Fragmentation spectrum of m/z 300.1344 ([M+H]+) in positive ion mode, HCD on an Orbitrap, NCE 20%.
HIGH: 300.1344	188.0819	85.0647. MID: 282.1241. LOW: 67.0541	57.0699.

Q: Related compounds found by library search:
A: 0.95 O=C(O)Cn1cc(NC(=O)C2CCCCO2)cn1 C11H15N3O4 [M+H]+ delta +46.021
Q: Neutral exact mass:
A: 299.1270
Q: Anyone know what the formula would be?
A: C16H17N3O3
Q: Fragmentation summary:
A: 282.1241 C16H16N3O2+, 188.0819 C10H10N3O+, 85.0647 C5H9O+
Q: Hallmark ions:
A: 57.0699 = butyl cation
Q: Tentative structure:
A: O=C(Nc1ncc(Oc2ccccc2)cn1)C1CCCCO1
